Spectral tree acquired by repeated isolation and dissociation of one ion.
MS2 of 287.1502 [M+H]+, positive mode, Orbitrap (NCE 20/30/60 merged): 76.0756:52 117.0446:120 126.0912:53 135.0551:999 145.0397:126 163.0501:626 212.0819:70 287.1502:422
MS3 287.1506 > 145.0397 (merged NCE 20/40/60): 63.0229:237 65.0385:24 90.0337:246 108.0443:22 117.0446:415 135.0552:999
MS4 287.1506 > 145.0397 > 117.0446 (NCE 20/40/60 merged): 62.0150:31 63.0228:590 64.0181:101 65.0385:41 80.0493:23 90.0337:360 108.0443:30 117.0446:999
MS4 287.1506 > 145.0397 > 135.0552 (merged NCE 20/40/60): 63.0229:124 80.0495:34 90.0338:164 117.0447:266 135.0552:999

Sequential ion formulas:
C15H19N4O2+ -(C7H14N2O)-> C8H5N2O+ -(CO)-> C7H5N2+
Question: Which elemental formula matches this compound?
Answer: C15H18N4O2
Question: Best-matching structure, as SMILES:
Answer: CN1CCOC2CN(C(=O)c3ccc4cc[nH]c4n3)CC21
